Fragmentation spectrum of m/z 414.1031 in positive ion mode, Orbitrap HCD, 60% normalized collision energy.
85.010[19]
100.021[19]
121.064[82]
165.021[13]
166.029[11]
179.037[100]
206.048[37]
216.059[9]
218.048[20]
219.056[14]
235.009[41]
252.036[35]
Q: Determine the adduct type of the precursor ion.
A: [M+H]+
Q: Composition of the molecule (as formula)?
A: C21H20ClN3O2S
Q: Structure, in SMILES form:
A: COc1ccc(CCC(=O)Nc2c3c(nn2-c2ccc(Cl)cc2)CSC3)cc1
